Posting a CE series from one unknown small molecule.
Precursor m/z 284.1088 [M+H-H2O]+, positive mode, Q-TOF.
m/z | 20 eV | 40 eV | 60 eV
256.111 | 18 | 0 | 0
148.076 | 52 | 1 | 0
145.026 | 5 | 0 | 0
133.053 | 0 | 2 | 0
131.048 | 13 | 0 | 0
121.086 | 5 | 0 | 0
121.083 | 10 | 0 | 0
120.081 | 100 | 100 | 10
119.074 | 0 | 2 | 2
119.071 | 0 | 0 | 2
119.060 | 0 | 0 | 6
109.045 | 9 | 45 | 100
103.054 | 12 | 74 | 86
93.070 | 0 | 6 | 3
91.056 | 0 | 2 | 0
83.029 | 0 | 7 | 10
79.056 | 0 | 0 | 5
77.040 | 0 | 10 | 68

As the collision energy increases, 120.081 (C8H10N+) gives way to 109.045 (C7H6F+) as the dominant ion.
Question: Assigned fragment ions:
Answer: 256.111 C16H15FNO+; 148.076 C9H10NO+; 131.048 C9H7O+; 120.081 C8H10N+; 109.045 C7H6F+; 103.054 C8H7+
Question: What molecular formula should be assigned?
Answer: C17H16FNO3
Question: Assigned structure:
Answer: O=C(Cc1ccc(F)cc1)NCC(C(=O)O)c1ccccc1
